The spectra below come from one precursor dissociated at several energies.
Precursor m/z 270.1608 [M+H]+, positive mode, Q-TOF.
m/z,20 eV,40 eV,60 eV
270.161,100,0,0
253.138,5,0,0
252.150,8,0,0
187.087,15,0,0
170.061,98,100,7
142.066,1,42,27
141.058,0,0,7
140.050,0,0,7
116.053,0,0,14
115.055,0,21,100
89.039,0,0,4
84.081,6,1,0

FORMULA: C16H19N3O
SMILES: Cc1ccc2cccc(C(=O)N3CCCC(N)C3)c2n1
